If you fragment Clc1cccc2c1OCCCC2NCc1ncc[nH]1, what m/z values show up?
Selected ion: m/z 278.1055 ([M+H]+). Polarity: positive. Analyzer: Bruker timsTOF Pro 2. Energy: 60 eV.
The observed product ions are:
[131.050, 999] = C9H7O+
[81.045, 846] = C4H5N2+
[145.065, 682] = C10H9O+
[125.016, 441] = C7H6Cl+
[117.070, 393] = C9H9+
[115.055, 368] = C9H7+
[127.054, 314] = C10H7+
[141.011, 290] = C7H6ClO+
